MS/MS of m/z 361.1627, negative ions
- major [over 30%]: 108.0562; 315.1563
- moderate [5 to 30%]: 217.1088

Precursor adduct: [M+HCOO]-. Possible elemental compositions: C11H25FN2O7 (-0.3 ppm), C15H20N6O2 (-0.9 ppm), C12H24ClF3N4 (+1.1 ppm), C14H24N2O6 (+3.4 ppm); 13 CHNOPSFCl formulas within 5 ppm. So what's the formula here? C15H20N6O2. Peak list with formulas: 315.1563 C15H19N6O2-; 217.1088 C11H13N4O-; 108.0562 C5H6N3-. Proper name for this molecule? rac-3-[(1R,2S)-2-[(1-methyl-1H-pyrazol-4-yl)oxy]cyclopentyl]-1-(2-methylpyrimidin-5-yl)urea. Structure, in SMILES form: Cc1ncc(NC(=O)NC2CCCC2Oc2cnn(C)c2)cn1. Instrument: Orbitrap ID-X. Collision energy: NCE 15.
